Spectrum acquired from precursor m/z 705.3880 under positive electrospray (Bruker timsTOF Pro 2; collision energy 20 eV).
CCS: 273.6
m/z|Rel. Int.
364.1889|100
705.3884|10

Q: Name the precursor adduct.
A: [2M+Na]+
Q: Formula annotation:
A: C21H27NO3
Q: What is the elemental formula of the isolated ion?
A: C42H54N2NaO6+
